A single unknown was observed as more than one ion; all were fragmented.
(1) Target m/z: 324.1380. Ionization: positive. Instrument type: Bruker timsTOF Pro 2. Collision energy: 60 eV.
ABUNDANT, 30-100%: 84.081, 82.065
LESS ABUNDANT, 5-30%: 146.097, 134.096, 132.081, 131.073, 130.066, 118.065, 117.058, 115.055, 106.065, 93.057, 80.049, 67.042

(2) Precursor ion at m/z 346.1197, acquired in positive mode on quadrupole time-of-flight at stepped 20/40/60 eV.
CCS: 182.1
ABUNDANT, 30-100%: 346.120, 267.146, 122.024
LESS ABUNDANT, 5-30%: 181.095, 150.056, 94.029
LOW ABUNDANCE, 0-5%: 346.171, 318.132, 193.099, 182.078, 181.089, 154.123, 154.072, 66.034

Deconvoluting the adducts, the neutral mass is 323.1307 from 324.1380 as [M+H]+; 323.1305 from 346.1197 as [M+Na]+.
formula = C15H21N3O3S
fragments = from the [M+Na]+ precursor, 267.146 C15H20N2NaO+; 94.029 C5H4NO+
smiles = CC1Cc2ccccc2N1C(=O)C1CCN(S(N)(=O)=O)CC1
name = 4-(2-methyl-2,3-dihydro-1H-indole-1-carbonyl)piperidine-1-sulfonamide
